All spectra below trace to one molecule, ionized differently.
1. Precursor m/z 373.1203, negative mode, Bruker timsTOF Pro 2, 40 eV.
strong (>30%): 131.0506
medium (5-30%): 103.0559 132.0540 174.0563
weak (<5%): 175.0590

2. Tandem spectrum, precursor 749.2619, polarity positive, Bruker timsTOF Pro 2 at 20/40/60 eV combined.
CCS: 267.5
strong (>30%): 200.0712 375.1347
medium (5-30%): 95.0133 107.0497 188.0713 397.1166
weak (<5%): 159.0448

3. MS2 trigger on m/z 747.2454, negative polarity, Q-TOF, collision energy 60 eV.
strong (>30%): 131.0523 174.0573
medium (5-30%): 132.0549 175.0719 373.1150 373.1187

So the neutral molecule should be 374.1276 from 373.1203 as [M-H]-, 374.1273 from 749.2619 as [2M+H]+, 374.1263 from 747.2454 as [2M-H]-.
Formula	C22H18N2O4
Fragments	from the [M-H]- precursor, 174.0563 C10H8NO2-, 131.0506 C9H7O-, 103.0559 C8H7-
Smiles	O=C(NCc1ccc(NC(=O)c2ccco2)cc1)C1=Cc2ccccc2OC1
